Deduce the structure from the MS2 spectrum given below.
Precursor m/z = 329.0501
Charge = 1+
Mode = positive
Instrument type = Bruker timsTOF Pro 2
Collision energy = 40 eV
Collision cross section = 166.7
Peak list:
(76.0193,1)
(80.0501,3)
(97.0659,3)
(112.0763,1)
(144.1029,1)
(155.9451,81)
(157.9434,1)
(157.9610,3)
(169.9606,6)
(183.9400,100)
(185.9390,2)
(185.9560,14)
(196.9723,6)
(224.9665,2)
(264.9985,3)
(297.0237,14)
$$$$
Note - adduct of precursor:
[M+H]+
Give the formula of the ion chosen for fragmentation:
C13H18BrN2O3+
Determine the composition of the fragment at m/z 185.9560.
C6H5BrNO+
Which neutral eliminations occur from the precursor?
CH4O (methanol) to 297.0237
Formula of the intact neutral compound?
C13H17BrN2O3
Annotated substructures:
amide, methoxy, pyridine, pyrrolidine, aryl bromide
Identify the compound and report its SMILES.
COCC1CC(OC)CN1C(=O)c1cncc(Br)c1
